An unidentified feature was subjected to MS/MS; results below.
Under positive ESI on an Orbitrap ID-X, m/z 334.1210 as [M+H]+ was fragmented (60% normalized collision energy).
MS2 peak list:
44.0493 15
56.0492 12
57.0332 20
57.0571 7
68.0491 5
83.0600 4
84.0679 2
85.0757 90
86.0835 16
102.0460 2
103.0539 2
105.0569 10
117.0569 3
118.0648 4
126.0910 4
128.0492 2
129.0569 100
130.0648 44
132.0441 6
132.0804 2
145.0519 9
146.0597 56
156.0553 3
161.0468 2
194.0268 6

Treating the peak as [M+H]+ leaves a neutral of 334.1210 - 1.0073 = 333.1137 Da.
Elemental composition C16H19N3O3S (-3.0 ppm, RDBE 9), picked from 33 formulas within 5 ppm.
Fragment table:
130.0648 C9H8N+, loss of C7H12N2O3S
129.0569 C9H7N+, loss of C7H13N2O3S
86.0835 C4H10N2+, loss of C12H10NO3S
85.0757 C4H9N2+, loss of C12H11NO3S
57.0332 C3H5O+, loss of C13H15N3O2S
Fragments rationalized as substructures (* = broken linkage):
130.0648 *c1cccc2cnccc12
129.0569 *c1cccc2cnccc12
86.0835 *N1CCN(*)CC1
85.0757 *N1CCN(*)CC1
Structure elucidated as CCC(=O)N1CCN(S(=O)(=O)c2cccc3cnccc23)CC1; its formula is C16H19N3O3S.
